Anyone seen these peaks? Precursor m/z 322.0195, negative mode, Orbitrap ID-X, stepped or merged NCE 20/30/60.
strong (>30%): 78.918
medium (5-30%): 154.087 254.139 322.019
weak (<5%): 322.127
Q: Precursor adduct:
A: [M-H]-
Q: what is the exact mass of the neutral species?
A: 323.0269
Q: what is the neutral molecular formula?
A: C13H14BrN3O2
Q: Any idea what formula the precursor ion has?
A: C13H13BrN3O2-
Q: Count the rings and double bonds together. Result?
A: 8
Q: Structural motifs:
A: carboxylic acid, aniline nitrogen, benzene ring, pyrazole, aryl bromide
Q: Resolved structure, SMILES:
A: Brc1cc(NCCCn2cccn2)cc(C(=O)O)c1
